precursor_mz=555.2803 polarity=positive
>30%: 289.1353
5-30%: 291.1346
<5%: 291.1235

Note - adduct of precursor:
[2M+Na]+
Best-fit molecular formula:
C14H22N2OS
What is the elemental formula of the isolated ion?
C28H44N4NaO2S2+
Which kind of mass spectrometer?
Bruker timsTOF Pro 2
Which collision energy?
stepped 20/40/60 eV
CCS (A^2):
228.7
